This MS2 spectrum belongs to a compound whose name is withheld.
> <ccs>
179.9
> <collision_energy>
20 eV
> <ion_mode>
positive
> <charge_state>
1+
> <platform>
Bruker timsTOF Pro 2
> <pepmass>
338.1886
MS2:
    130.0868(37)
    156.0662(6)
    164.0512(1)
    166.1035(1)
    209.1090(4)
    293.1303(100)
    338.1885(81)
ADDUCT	[M+H]+
NEUTRAL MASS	337.1802
PRECURSOR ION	C17H25FN3O3+
FRAGMENTS	293.1303 C15H18FN2O3+, 156.0662 C7H10NO3+, 130.0868 C6H12NO2+
NEUTRAL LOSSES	C2H7N (dimethylamine or ethylamine) to 293.1303
FORMULA	C17H24FN3O3
RDBE	7
GROUPS	tertiary amine; urea; benzene ring; morpholine; aryl fluoride
SMILES	CN(C)Cc1ccc(CNC(=O)N2CC3COCC(C2)O3)cc1F
